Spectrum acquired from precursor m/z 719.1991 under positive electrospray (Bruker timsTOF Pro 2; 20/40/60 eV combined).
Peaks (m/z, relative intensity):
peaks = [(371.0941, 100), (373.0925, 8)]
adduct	[2M+Na]+
neutral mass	348.1045
formula	C19H16N4OS
fragments	371.0941 C19H16N4NaOS+
